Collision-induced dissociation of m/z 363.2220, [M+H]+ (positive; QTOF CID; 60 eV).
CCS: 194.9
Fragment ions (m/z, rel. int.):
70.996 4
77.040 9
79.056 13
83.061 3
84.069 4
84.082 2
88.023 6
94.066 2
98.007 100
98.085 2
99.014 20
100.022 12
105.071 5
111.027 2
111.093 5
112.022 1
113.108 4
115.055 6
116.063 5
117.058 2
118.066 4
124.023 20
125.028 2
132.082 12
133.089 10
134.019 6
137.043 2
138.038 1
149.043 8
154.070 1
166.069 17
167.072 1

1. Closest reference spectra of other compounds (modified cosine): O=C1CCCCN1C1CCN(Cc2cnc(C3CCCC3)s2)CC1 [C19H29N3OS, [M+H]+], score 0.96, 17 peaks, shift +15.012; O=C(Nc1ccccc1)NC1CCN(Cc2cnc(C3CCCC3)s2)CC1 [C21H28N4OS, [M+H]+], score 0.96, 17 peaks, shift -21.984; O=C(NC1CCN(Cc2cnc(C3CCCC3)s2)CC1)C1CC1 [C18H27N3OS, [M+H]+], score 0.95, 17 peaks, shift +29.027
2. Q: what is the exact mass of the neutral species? 362.2140
3. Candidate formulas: C19H30N4OS (+1.9 ppm), C24H27FN2 (-3.0 ppm), C15H30N4O6 (-5.0 ppm), C9H25F3N10O2 (+9.2 ppm); 34 CHNOPSFCl formulas within 10 ppm
4. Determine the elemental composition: C19H30N4OS
5. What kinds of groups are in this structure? amide; tertiary amine; piperazine; thiazole
6. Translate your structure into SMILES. CC(C(=O)NC1CC1)N1CCN(Cc2cnc(C3CCCC3)s2)CC1
